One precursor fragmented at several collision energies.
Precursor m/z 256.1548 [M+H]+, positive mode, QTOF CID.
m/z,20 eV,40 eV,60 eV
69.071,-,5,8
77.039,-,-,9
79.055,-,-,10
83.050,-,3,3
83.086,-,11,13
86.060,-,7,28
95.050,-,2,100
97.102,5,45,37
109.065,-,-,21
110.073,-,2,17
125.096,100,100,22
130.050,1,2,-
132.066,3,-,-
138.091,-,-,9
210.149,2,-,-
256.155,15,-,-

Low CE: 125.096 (C8H13O+) most intense. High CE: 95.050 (C6H7O+) most intense.
- So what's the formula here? C13H21NO4
- Write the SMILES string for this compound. CC1(C)C(C(=O)N2CCOC(C(=O)O)C2)C1(C)C
